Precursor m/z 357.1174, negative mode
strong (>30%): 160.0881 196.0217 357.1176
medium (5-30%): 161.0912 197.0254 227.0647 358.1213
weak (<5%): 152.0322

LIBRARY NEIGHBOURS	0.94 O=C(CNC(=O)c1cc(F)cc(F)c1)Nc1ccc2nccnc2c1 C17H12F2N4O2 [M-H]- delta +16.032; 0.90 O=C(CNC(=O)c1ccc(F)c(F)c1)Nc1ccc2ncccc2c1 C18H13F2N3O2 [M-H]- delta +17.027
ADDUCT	[M-H]-
FORMULA	C18H16F2N4O2
SMILES	CN(Cc1nc2ccccc2[nH]1)C(=O)CNC(=O)c1cc(F)cc(F)c1
INSTRUMENT	Bruker timsTOF Pro 2
COLLISION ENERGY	20 eV
CCS	178.1
